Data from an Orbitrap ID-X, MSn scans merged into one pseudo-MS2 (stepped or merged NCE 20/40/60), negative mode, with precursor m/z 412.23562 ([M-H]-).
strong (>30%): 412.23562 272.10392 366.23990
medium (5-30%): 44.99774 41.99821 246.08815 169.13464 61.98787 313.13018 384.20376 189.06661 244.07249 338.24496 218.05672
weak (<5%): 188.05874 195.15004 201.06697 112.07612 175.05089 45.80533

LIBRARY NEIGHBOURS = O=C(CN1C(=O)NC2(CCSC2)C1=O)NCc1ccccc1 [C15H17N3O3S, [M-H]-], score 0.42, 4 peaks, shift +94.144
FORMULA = C22H31N5O3
SMILES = CCn1c(=O)[nH]c2cc(C(=O)N(C)C3CCN(C4CCN(C)CC4)C3)ccc2c1=O
